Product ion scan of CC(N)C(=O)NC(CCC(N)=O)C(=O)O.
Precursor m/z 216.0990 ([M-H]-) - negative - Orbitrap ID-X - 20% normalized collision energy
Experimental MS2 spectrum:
Abundant [over 30%]: m/z 154.0981 [C7H12N3O-]	198.0877 [C8H12N3O3-]	216.0983 [C8H14N3O4-]
Less abundant [5 to 30%]: m/z 87.0560 [C3H7N2O-]	127.0508 [C5H7N2O2-]	145.0611 [C5H9N2O3-]	172.1083 [C7H14N3O2-]	180.0771 [C8H10N3O2-]
